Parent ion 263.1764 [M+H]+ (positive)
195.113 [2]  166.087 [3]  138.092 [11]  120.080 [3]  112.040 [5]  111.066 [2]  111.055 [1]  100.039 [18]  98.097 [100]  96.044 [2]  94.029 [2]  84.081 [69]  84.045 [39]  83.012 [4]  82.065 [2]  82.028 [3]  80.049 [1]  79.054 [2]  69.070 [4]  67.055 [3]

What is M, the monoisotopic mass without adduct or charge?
262.1681
Give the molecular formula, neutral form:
C15H22N2O2
Neutral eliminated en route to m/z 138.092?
C7H11NO
Structure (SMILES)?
O=C(C1CC(=O)N(C2CCCC2)C1)N1CC2(CC2)C1
Which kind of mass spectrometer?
Bruker timsTOF Pro 2
Which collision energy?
40 eV
Collision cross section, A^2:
168.0
